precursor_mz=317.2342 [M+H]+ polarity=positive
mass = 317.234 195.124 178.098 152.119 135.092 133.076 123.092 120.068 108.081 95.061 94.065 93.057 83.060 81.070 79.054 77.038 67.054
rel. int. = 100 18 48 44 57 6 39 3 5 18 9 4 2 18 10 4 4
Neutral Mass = 316.2263
Formula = C18H28N4O
Precursor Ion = C18H29N4O+
Rdbe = 7
Smiles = Cn1cc(C2CCN(C(=O)NCC3(C4CCC4)CCC3)C2)cn1
Instrument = Bruker timsTOF Pro 2
Collision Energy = stepped 20/40/60 eV
Ccs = 184.3
